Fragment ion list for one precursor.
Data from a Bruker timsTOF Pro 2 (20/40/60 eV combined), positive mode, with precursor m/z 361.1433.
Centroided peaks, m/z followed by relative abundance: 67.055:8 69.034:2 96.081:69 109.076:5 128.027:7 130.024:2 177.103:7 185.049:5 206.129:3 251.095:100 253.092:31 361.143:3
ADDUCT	[M+H]+
NEUTRAL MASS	360.1353
PRECURSOR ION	C18H22ClN4O2+
FRAGMENTS	251.095 C13H16ClN2O+; 185.049 C8H10ClN2O+; 177.103 C10H13N2O+; 128.027 C6H7ClN+; 109.076 C6H9N2+; 96.081 C6H10N+; 67.055 C5H7+
FORMULA	C18H21ClN4O2
RDBE	10
GROUPS	amide, secondary amine, benzene ring, aryl chloride
SMILES	O=C(CNC1(c2noc(C3CC3)n2)CCCC1)Nc1ccc(Cl)cc1
